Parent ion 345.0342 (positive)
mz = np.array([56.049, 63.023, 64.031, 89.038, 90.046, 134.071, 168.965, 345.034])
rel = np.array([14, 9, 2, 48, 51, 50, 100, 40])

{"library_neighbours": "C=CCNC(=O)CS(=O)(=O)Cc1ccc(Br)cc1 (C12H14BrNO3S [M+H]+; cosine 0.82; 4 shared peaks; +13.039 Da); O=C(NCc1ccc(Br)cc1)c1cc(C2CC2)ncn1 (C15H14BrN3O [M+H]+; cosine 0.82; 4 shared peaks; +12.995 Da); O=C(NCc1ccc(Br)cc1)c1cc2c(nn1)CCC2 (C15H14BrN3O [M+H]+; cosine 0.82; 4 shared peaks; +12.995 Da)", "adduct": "[M+H]+", "neutral_mass": "344.0273", "formula": "C15H13BrN4O", "fragments": "168.965 C7H6Br+; 134.071 C7H8N3+; 90.046 C7H6+; 89.038 C7H5+", "groups": "amide, benzene ring, imidazole, aryl bromide", "smiles": "Cc1cn2nc(C(=O)NCc3ccc(Br)cc3)ccc2n1", "instrument": "Orbitrap ID-X, MSn scans merged into one pseudo-MS2", "collision_energy": "stepped or merged NCE 20/40/45/60"}
